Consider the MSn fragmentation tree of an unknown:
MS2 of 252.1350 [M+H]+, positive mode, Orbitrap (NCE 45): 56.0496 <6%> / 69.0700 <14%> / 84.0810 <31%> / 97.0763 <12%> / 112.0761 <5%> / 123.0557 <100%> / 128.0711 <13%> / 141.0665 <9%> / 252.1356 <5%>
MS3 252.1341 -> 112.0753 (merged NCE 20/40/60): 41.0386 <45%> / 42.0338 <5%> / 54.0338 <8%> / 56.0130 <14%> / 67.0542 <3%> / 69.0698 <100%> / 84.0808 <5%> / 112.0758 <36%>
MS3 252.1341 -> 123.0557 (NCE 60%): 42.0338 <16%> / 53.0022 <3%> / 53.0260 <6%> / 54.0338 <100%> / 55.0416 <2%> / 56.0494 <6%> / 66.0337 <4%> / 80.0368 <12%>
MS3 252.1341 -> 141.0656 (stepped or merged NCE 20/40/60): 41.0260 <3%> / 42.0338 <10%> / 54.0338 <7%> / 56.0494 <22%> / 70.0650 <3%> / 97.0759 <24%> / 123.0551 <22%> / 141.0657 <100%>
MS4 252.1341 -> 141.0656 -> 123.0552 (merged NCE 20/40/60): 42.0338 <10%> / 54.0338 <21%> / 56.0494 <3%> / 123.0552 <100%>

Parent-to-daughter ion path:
C12H18N3O3+ -(C6H8N2O2)-> C6H10NO+
C12H18N3O3+ -(C6H11NO2)-> C6H7N2O+
1. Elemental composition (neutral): C12H17N3O3
2. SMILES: Cc1cc(C(=O)N2CCCCC2C(=O)O)n(C)n1
